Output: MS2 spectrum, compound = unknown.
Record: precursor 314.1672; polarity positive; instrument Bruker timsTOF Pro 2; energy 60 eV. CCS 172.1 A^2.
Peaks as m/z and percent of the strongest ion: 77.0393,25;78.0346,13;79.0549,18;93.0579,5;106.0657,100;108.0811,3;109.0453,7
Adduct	[M+H]+
Formula	C18H20FN3O
Smiles	Cc1ncccc1CNC1CCN(Cc2ccc(F)cc2)C1=O
